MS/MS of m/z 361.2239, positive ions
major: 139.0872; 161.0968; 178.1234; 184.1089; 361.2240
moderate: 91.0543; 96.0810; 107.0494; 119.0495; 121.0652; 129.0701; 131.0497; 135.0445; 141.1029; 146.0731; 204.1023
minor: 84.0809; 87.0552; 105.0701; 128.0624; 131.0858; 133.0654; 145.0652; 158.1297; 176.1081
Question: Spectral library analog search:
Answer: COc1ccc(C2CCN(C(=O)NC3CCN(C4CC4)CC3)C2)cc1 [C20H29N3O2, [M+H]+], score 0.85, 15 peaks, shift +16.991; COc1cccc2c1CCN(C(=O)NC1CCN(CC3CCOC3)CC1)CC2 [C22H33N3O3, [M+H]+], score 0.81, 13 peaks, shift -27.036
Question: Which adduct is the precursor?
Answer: [M+H]+
Question: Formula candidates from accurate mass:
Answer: C11H30ClFN8O2 (+0.5 ppm), C19H28N4O3 (+1.3 ppm), C13H29N8O2P (+4.2 ppm); 29 CHNOPSFCl formulas within 10 ppm
Question: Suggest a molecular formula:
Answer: C19H28N4O3
Question: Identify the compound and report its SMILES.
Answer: COc1ccc(C2CCCN2C(=O)NC2CCN(CC(N)=O)CC2)cc1
Question: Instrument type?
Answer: Bruker timsTOF Pro 2
Question: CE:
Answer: 20/40/60 eV combined
Question: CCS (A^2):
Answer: 190.1
